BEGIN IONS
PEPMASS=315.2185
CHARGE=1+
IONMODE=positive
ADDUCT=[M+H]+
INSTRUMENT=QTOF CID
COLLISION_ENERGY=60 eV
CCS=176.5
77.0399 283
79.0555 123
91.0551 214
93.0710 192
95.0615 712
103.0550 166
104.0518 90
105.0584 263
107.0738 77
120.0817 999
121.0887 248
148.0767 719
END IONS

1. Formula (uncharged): C18H26N4O
2. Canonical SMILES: Cc1cc(C)c(C(=O)N(Cc2cnn(C)c2)CC(C)C)c(C)n1
